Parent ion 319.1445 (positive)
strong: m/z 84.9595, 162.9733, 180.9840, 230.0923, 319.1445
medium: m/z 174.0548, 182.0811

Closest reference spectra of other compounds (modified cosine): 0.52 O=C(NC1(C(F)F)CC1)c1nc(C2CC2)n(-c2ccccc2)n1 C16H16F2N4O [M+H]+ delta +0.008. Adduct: [M+H]+. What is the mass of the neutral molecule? 318.1380. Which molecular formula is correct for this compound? C17H19FN2O3. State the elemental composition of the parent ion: C17H20FN2O3+. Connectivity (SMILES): CCC1(C)COCCN1C(=O)c1cc(=O)[nH]c2ccc(F)cc12. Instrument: Orbitrap ID-X. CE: 30% (normalized).
